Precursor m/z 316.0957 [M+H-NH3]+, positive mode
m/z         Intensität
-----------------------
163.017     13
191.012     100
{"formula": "C15H16F4N2O2", "fragments": "191.012 C8H3F4O+; 163.017 C7H3F4+", "groups": "amide; benzene ring; trifluoromethyl; aryl fluoride", "smiles": "NC(=O)CN(C(=O)c1ccc(F)c(C(F)(F)F)c1)C1CCCC1", "name": "2-{N-cyclopentyl-1-[4-fluoro-3-(trifluoromethyl)phenyl]formamido}acetamide", "instrument": "Bruker timsTOF Pro 2", "collision_energy": "40 eV", "ccs": "173.1"}
